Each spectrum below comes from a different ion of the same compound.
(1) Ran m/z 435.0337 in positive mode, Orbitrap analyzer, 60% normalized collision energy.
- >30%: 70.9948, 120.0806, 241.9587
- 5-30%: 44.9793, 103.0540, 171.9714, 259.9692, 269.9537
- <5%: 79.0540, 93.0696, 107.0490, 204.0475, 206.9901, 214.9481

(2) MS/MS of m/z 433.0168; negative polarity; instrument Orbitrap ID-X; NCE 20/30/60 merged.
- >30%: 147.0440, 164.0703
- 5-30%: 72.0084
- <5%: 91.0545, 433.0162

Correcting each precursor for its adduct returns 434.0264 from 435.0337 as [M+H]+, 434.0241 from 433.0168 as [M-H]-.
Formula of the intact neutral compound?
C20H16Cl2N2O3S
Assign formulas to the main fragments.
from the [M-H]- precursor, 164.0703 C9H10NO2-; 147.0440 C9H7O2-; 72.0084 C2H2NO2-
Compound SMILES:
c1cccc(CC(NC(=O)Cc2csc(-c3c(Cl)cccc3Cl)n2)C(=O)O)c1
